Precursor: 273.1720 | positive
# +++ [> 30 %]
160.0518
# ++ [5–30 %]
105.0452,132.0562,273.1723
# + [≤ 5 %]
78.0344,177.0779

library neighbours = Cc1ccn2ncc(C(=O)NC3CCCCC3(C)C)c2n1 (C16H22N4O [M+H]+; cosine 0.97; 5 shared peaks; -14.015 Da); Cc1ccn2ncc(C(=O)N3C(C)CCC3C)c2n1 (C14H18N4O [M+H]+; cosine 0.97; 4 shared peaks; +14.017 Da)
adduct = [M+H]+
candidate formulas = C15H20N4O (+3.7 ppm), C10H20F4N4 (+8.5 ppm), C8H17FN10 (+9.4 ppm); 11 CHNOPSFCl formulas within 10 ppm
formula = C15H20N4O
fragments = 160.0518 C8H6N3O+; 132.0562 C7H6N3+
smiles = Cc1ccn2ncc(C(=O)N3C(C)CCC3(C)C)c2n1
instrument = Bruker timsTOF Pro 2
collision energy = stepped 20/40/60 eV
ccs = 163.3
